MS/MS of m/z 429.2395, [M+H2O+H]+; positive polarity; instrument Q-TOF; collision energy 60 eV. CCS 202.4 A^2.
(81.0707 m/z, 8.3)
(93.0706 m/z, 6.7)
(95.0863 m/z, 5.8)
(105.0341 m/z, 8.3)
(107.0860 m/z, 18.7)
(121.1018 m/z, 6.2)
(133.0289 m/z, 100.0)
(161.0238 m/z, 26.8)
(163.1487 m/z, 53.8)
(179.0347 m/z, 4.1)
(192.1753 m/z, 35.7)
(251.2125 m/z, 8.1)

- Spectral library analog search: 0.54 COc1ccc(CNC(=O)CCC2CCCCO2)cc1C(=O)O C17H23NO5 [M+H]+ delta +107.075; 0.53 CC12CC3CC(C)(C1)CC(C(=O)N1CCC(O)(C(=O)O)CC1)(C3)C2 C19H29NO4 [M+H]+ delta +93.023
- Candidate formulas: C20H37F2O2PS (-0.8 ppm), C17H30N8O2S (+1.0 ppm), C24H30N2O4 (+2.7 ppm), C19H31ClN6O2 (+4.8 ppm), C17H32F6N2S (+6.4 ppm); 82 CHNOPSFCl formulas within 10 ppm
- Which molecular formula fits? C24H30N2O4
- Please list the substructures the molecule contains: lactone, amide, benzene ring
- Connectivity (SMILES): CNC(=O)CN(CC12CC3CC(CC(C)(C3)C1)C2)C(=O)c1cccc2c1OC(=O)C2
- Which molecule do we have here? N-methyl-2-{N-[(3-methyladamantan-1-yl)methyl]-1-(2-oxo-2,3-dihydro-1-benzofuran-7-yl)formamido}acetamide
